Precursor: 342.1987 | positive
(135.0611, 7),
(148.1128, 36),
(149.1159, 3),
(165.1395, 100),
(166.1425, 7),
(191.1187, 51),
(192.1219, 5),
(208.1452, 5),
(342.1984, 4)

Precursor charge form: [M+H]+. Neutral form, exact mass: 341.1903. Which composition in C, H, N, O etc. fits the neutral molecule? C20H24FN3O. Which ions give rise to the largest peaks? 208.1452 C11H18N3O+; 191.1187 C11H15N2O+; 135.0611 C9H8F+. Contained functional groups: urea; benzene ring; pyridine; aryl fluoride. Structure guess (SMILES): c1ccnc(C(NC(=O)NC2CCc3cc(F)ccc32)C(C)C)c1C. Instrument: Bruker timsTOF Pro 2. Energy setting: 20 eV. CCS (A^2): 183.3.
